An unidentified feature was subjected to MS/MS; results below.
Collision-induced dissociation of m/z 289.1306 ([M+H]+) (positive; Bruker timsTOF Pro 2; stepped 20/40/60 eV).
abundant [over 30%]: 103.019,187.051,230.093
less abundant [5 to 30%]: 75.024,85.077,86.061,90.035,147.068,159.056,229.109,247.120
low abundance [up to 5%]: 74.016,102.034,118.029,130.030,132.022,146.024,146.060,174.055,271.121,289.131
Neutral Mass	288.1222
Precursor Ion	C14H17N4O3+
Fragments	247.120 C12H15N4O2+, 230.093 C12H12N3O2+, 187.051 C10H7N2O2+, 159.056 C9H7N2O+, 103.019 C7H3O+
Neutral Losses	C2H2O (ketene) to 247.120
Formula	C14H16N4O3
Rdbe	9
Groups	amide, benzene ring
Smiles	CC(=O)NCCNC(=O)c1ccc(-c2nc(C)no2)cc1
